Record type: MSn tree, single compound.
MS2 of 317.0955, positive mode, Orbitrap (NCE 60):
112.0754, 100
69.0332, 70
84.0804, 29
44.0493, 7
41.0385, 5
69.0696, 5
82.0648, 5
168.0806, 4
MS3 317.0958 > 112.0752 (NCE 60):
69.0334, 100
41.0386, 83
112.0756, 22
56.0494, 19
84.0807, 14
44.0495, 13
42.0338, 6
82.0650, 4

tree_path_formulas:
C16H17N2O3S+ -(C10H7NO2S)-> C6H10NO+
1. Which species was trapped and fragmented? [M+H]+
2. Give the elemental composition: C16H16N2O3S
3. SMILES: C1CCN(CCN2c3cccc4cccc(c34)S2(=O)=O)C1=O
